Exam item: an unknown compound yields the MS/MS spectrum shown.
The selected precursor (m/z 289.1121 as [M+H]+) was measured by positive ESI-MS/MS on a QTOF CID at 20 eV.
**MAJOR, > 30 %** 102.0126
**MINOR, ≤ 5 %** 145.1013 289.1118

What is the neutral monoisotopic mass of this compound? 288.1045. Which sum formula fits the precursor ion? C14H17N4OS+. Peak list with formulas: 102.0126 C2H4N3S+. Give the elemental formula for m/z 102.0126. C2H4N3S+. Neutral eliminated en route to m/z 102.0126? C12H13NO. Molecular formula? C14H16N4OS. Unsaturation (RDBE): 9. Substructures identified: urea; benzene ring. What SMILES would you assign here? O=C(NCC1CCCc2ccccc21)Nc1nncs1.
